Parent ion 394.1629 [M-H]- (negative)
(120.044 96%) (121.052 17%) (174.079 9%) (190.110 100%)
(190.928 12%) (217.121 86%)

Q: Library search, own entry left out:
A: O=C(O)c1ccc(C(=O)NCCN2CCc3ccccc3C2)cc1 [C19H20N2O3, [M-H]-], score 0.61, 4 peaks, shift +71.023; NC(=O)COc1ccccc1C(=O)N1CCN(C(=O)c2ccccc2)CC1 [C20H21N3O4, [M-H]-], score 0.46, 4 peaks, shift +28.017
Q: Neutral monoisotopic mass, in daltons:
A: 395.1706
Q: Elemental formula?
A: C19H21N7O3
Q: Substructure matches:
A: urea; benzene ring; piperazine
Q: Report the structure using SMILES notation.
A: Cc1nnc2cc(N3CCN(C(=O)Nc4ccc5c(c4)OCCO5)CC3)cnn12
Q: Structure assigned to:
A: N-(2,3-DIHYDRO-1,4-BENZODIOXIN-6-YL)-4-{3-METHYL-[1,2,4]TRIAZOLO[4,3-B]PYRIDAZIN-7-YL}PIPERAZINE-1-CARBOXAMIDE
Q: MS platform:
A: Orbitrap ID-X
Q: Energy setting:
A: NCE 30%
